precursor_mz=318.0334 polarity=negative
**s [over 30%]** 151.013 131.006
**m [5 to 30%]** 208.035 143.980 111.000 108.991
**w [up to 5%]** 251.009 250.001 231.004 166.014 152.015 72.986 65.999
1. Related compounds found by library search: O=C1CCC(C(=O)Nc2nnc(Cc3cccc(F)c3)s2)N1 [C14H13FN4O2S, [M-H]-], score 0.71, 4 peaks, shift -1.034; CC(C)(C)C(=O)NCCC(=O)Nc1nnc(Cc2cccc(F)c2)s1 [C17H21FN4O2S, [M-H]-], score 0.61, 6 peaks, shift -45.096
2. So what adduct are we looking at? [M-H]-
3. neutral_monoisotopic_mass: 319.0402
4. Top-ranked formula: C12H9F4N3OS
5. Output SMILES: O=C(CC(F)(F)F)Nc1nnc(Cc2ccc(F)cc2)s1
6. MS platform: Bruker timsTOF Pro 2
7. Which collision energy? 40 eV
8. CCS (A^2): 168.0
